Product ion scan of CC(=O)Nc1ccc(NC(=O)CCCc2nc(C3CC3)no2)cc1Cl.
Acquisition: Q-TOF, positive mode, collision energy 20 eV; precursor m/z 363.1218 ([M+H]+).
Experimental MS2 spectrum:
Mass                relative abundance
83.060              9
84.044              3
96.044              6
108.081             4
123.056             2
125.071             9
137.071             9
151.051             3
151.087             15
179.082             100
185.048             7
281.069             2
321.110             4
345.111             2
363.121             12
CCS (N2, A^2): 191.8
